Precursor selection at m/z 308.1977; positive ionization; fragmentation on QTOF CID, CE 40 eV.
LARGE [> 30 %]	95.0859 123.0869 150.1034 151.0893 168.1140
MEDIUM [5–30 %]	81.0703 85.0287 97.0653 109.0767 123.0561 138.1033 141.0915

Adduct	[M+H]+
Fragments	168.1140 C8H14N3O+, 151.0893 C8H11N2O+, 150.1034 C8H12N3+, 95.0859 C7H11+, 81.0703 C6H9+
Formula	C16H25N3O3
Smiles	Cn1ccnc1C1OCCC1NC(=O)CCC1CCCCO1
